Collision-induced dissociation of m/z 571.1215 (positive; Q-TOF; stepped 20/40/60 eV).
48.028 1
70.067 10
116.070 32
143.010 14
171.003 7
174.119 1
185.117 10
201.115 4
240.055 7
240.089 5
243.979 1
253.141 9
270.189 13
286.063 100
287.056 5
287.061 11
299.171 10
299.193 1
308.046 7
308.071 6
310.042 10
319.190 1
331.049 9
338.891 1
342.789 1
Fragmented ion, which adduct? [2M+H]+. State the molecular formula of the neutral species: C13H13ClFNO3. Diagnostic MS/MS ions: 70.067 = pyrrolinium (proline/pyrrolidine immonium). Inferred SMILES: c1ccc(Cl)c(CC(=O)N2CCCC2C(=O)O)c1F.
